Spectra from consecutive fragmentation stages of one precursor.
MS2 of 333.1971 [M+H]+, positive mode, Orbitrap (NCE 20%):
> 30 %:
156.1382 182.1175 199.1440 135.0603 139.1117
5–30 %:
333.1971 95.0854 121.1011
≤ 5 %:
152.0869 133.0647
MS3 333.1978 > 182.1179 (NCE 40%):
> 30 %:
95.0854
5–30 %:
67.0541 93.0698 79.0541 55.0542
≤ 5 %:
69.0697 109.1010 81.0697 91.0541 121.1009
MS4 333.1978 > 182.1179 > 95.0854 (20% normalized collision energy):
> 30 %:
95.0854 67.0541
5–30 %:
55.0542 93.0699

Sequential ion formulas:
C19H26FN2O2+ -(C9H10FN)-> C10H16NO2+ -(C3H5NO2)-> C7H11+
{"formula": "C19H25FN2O2", "smiles": "O=C(NC1CCc2c(F)cccc21)NC1CCCC12CCOCC2"}
